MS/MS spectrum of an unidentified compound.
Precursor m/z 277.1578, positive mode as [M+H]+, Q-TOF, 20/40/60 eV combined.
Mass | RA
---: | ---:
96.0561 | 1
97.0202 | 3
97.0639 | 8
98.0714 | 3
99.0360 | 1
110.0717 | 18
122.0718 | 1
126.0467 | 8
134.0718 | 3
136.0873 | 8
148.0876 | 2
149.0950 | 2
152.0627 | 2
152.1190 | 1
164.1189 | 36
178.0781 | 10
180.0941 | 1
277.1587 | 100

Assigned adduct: [M+H]+. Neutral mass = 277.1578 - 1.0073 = 276.1505 Da.
14 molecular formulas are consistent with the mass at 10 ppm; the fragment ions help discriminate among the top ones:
C10H18F2N6O -1.8 ppm, 97%
C13H17FN6 +2.4 ppm, 100%
C20H20O -3.2 ppm, 96%
Fragment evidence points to C13H17FN6; deviation +2.4 ppm, 8 rings plus double bonds.
Top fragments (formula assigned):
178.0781 C9H9FN3+, loss of C4H9N3
164.1189 C9H14N3+, loss of C4H4FN3
126.0467 C5H5FN3+, loss of C8H13N3
110.0717 C5H8N3+, loss of C8H10FN3
97.0639 C4H7N3+, loss of C9H11FN3
Assigned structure Cn1cnnc1CC1CCN(c2ncc(F)cn2)CC1; molecular formula C13H17FN6.
